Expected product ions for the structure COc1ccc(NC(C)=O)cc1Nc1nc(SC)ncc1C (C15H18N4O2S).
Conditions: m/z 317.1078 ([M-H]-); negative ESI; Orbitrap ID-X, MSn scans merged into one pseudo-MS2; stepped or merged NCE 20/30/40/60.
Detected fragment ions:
#mz|Int.|ion
287.0594|100|C13H11N4O2S-
92.0251|75|
317.1063|59|C15H17N4O2S-
134.0242|42|
140.0282|34|C5H6N3S-
302.0829|25|C14H14N4O2S-
239.0927|23|C13H11N4O-
301.0751|21|C14H13N4O2S-
44.9976|18|
239.0563|17|
269.0489|14|C13H9N4OS-
57.9753|13|
